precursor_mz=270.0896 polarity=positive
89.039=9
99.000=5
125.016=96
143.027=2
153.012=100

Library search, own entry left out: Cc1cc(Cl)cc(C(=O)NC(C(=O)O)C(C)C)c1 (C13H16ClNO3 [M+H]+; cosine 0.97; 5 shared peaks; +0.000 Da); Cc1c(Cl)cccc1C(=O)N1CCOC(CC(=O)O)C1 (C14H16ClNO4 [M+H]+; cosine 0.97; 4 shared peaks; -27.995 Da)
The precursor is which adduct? [M+H]+
Anyone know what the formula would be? C13H16ClNO3
Which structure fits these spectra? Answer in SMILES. CCCN(CC(=O)O)C(=O)c1ccc(Cl)c(C)c1
Known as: 2-[1-(4-chloro-3-methylphenyl)-N-propylformamido]acetic acid
MS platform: Bruker timsTOF Pro 2
Collision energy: 40 eV
CCS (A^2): 160.7
